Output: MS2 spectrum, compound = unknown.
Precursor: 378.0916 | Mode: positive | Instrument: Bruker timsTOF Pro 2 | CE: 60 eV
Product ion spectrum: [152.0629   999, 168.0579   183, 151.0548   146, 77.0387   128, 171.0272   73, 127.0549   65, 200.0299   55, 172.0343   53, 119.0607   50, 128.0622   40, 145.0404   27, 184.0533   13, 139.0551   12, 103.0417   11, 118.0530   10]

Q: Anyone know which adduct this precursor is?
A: [M+H]+
Q: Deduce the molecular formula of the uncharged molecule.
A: C20H15N3O3S
Q: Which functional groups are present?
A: sulfonamide; benzene ring
Q: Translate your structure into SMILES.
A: c1(S(=O)(=O)Nc2nnc(-c3ccccc3)o2)ccccc1-c1ccccc1
